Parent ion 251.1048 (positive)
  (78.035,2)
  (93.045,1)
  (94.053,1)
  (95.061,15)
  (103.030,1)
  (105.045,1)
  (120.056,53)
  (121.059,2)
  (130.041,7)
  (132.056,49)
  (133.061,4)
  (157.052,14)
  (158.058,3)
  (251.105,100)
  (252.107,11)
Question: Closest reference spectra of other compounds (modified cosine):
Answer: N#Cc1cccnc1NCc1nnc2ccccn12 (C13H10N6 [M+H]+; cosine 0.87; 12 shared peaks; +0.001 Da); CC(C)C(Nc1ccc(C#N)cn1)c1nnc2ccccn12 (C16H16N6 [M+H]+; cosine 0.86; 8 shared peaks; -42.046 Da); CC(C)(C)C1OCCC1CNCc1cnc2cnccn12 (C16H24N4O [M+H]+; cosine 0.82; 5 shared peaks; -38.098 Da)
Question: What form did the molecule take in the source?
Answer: [M+H]+
Question: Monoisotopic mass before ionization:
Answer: 250.0967
Question: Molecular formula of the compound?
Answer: C13H10N6
Question: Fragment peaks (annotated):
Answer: 132.056 C7H6N3+; 130.041 C7H4N3+; 120.056 C6H6N3+; 95.061 C5H7N2+
Question: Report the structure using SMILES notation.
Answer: N#Cc1ccc(NCc2nnc3ccccn23)nc1
Question: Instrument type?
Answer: Bruker timsTOF Pro 2
Question: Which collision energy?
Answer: 20 eV
